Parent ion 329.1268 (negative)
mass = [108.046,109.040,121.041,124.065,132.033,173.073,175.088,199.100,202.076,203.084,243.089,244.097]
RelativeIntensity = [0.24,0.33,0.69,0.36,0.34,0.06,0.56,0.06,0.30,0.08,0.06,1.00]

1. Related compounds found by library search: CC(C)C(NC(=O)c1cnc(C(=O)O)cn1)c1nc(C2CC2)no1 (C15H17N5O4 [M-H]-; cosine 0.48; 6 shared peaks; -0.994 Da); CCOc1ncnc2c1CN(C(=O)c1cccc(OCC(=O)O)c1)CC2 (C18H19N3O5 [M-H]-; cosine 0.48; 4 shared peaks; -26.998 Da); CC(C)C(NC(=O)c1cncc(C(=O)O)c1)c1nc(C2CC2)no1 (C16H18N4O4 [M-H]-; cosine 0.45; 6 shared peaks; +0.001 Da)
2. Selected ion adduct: [M-H]-
3. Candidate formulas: C15H23ClN2O4 (-1.7 ppm), C14H23FN4S2 (-2.2 ppm), C16H18N4O4 (+3.9 ppm), C15H22O8 (+7.9 ppm), C15H21F2N2O2P (+9.7 ppm); 58 CHNOPSFCl formulas within 10 ppm
4. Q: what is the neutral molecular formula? C16H18N4O4
5. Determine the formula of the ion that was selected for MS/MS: C16H17N4O4-
6. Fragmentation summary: 175.088 C10H11N2O-; 132.033 C7H4N2O-; 124.065 C6H8N2O-; 121.041 C6H5N2O-; 109.040 C5H5N2O-
7. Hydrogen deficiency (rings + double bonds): 10
8. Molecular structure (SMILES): CC(C)C(NC(=O)c1ccc(C(=O)O)cn1)c1nc(C2CC2)no1
9. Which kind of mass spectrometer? Bruker timsTOF Pro 2
10. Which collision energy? 40 eV
11. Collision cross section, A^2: 203.9
